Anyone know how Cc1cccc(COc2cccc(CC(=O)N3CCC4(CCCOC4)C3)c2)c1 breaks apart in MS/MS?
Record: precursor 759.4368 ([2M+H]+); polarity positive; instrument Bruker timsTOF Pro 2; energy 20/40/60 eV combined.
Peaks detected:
380.223 100 C24H30NO3+
105.070 12 C8H9+
142.123 8 C8H16NO+
